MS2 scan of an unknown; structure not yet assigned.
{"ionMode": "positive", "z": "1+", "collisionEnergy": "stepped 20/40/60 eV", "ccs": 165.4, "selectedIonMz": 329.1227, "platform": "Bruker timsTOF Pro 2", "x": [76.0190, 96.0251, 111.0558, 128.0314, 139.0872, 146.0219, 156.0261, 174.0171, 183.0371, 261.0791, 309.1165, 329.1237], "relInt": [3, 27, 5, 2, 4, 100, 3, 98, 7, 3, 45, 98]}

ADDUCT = [M+H]+
FORMULA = C14H15F3N4O2
SMILES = CN1C(=O)NC2CN(C(=O)c3cccnc3C(F)(F)F)CCC21
